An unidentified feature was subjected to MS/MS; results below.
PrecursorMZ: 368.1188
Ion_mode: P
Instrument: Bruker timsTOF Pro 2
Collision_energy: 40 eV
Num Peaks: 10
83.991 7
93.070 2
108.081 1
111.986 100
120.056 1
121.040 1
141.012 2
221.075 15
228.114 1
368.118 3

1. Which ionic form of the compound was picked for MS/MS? [M+H]+
2. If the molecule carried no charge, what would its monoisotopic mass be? 367.1103
3. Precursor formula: C18H18N5O2S+
4. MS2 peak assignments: 221.075 C11H13N2OS+; 111.986 C4H2NOS+; 83.991 C3H2NS+
5. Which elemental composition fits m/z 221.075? C11H13N2OS+
6. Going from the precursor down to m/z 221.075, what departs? C7H5N3O
7. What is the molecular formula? C18H17N5O2S
8. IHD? 13
9. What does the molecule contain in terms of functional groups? amide, pyridine, pyrrolidine
10. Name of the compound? 3-{5-[(3aS,6aS)-2-(1,2-thiazole-3-carbonyl)-octahydrocyclopenta[c]pyrrol-3a-yl]-1,2,4-oxadiazol-3-yl}pyridine
11. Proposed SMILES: O=C(c1ccsn1)N1CC2CCCC2(c2nc(-c3cccnc3)no2)C1
